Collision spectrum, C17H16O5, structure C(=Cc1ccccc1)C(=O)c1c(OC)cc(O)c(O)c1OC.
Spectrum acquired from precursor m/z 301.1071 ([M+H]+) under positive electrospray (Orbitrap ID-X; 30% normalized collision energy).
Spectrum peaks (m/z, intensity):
BIG PEAKS, over 30%: 197.045 | MID-SIZE PEAKS, 5 to 30%: 182.021 | SMALL PEAKS, up to 5%: 131.049
